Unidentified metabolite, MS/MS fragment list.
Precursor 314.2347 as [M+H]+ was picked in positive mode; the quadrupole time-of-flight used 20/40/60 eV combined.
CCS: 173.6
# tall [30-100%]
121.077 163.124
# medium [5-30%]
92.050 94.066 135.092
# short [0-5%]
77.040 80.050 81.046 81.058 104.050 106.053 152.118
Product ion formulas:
163.124 C10H15N2+; 135.092 C8H11N2+; 121.077 C7H9N2+; 94.066 C6H8N+; 92.050 C6H6N+
Peak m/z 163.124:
C10H15N2+
Neutral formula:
C18H27N5
IHD?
8
Substructure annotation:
secondary amine, aniline nitrogen, pyridine, pyrazole
Structure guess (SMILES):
CC(C)n1ncc2c1C(NCc1cccnc1N(C)C)CCC2
